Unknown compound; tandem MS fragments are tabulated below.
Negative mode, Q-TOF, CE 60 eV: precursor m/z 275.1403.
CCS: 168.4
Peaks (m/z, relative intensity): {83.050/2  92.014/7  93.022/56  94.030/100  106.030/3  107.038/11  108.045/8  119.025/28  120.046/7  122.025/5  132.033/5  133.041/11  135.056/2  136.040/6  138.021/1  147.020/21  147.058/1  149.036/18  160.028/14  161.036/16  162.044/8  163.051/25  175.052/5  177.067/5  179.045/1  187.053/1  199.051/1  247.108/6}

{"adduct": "[M-H]-", "neutral_mass": "276.1474", "precursor_ion": "C15H19N2O3-", "fragments": "163.051 C8H7N2O2-, 147.020 C7H3N2O2-, 119.025 C6H3N2O-, 94.030 C5H4NO-, 93.022 C5H3NO-", "formula": "C15H20N2O3", "rdbe": "7", "smiles": "O=C(c1cncc(O)c1)N1CCOCC(C2CCC2)C1"}
